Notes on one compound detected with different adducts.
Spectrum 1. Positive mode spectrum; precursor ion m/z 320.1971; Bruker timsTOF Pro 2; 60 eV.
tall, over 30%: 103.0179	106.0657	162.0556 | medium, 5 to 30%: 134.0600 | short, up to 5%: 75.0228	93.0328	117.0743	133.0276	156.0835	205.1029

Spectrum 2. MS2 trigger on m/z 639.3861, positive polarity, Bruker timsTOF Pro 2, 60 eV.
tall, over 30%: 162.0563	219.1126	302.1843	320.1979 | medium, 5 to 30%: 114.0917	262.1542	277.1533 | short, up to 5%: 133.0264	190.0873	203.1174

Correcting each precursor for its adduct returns 319.1898 from 320.1971 as [M+H]+; 319.1894 from 639.3861 as [2M+H]+.
Formula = C17H25N3O3
Fragments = from the [M+H]+ precursor, 162.0556 C9H8NO2+; 134.0600 C8H8NO+; 106.0657 C7H8N+; 103.0179 C7H3O+; 93.0328 C6H5O+
Smiles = O=C(NC)c1cccc(C(=O)N2CCCN(C(C)CO)CC2)c1
